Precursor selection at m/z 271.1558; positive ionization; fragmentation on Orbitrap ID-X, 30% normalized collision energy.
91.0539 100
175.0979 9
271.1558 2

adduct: [M+H]+
neutral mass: 270.1481
candidate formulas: C7H20ClFN8 (+0.6 ppm), C15H18N4O (+1.7 ppm), C7H22N6O3S (+4.1 ppm); 7 CHNOPSFCl formulas within 5 ppm
formula: C15H18N4O
fragments: 175.0979 C9H11N4+, 91.0539 C7H7+
smiles: CC1(C)CC1C(=O)Nc1ncn(Cc2ccccc2)n1
